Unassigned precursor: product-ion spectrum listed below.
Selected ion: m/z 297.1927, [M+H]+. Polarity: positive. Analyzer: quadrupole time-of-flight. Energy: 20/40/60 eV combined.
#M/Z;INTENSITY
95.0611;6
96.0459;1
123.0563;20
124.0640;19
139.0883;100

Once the [M+H]+ adduct is accounted for, M = 297.1927 - 1.0073 = 296.1854 Da.
Elemental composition C14H24N4O3 (+2.0 ppm, RDBE 5), picked from 12 formulas within 10 ppm.
Subformula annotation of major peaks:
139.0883 C7H11N2O+, loss of C7H14N2O2
124.0640 C6H8N2O+, loss of C8H17N2O2
123.0563 C6H7N2O+, loss of C8H18N2O2
95.0611 C5H7N2+, loss of C9H18N2O3
Observed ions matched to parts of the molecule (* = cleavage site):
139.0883 *Cc1c(C)nn(C)c1OC
124.0640 *c1c(C)nn(C)c1OC
123.0563 *c1c(C)nn(C)c1OC
95.0611 *c1c(C)nn(C)c1*
The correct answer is 2-{3-hydroxy-1-[(5-methoxy-1,3-dimethyl-1H-pyrazol-4-yl)methyl]piperidin-3-yl}acetamide, C14H24N4O3, SMILES COc1c(CN2CCCC(O)(CC(N)=O)C2)c(C)nn1C.
